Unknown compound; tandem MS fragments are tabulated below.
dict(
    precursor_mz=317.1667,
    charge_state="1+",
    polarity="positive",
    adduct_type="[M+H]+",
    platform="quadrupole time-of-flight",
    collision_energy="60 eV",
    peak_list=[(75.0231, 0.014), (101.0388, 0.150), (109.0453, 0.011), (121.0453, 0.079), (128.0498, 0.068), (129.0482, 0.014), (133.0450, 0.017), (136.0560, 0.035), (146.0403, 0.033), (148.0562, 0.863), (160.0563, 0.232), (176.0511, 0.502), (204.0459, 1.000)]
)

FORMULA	C18H21FN2O2
SMILES	Cc1cc(F)cc2c(=O)c(C(=O)N3CC(C)(C)C3(C)C)c[nH]c12
